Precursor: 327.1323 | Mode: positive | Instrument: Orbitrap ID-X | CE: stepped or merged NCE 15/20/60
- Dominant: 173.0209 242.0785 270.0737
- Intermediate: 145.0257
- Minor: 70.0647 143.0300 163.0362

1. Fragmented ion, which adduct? [M+H]+
2. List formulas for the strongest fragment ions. 270.0737 C13H11F3NO2+, 242.0785 C12H11F3NO+, 173.0209 C8H4F3O+
3. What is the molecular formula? C16H17F3N2O2
4. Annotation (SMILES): O=C(NC1CC1)C1CCCN1C(=O)c1cccc(C(F)(F)F)c1
